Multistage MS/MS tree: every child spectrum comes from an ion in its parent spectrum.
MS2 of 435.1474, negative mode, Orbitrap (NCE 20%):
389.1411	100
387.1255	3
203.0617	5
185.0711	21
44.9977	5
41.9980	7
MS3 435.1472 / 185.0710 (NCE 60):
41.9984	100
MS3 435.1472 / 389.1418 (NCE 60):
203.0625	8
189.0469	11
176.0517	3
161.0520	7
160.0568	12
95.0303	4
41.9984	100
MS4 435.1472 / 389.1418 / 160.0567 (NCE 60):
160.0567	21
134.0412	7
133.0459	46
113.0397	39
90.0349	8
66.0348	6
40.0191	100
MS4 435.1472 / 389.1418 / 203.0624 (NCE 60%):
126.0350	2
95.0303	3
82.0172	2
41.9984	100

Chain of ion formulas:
C23H20FN4O4-, minus C12H11FN2O3 gives C11H9N2O-
C23H20FN4O4-, minus CH2O2 gives C22H18FN4O2-, minus C11H10N2O gives C11H8FN2O-
{"adduct": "[M+HCOO]-", "formula": "C22H19FN4O2", "smiles": "c1cc(F)ccc1-c1cc(=O)n(CC(=O)NCCc2c[nH]c3ccccc23)cn1"}
